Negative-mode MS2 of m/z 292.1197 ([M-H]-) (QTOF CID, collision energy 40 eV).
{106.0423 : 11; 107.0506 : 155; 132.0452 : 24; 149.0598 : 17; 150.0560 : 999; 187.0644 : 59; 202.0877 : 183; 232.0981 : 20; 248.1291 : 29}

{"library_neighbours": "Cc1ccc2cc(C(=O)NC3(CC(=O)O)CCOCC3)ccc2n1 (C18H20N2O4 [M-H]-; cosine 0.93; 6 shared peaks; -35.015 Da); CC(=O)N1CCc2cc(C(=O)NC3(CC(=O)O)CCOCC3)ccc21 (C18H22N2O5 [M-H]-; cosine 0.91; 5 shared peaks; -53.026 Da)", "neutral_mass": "293.1263", "candidate_formulas": "C8H19N7O3S (-0.1 ppm), C15H19NO5 (+2.2 ppm), C16H15N5O (-2.3 ppm), C14H20N3O2P (-8.0 ppm), C6H18F3N7OS (+8.2 ppm); 22 CHNOPSFCl formulas within 10 ppm", "formula": "C15H19NO5", "fragments": "202.0877 C12H12NO2-, 150.0560 C8H8NO2-, 107.0506 C7H7O-", "smiles": "Cc1ccc(C(=O)NC2(CC(=O)O)CCOCC2)cc1O"}
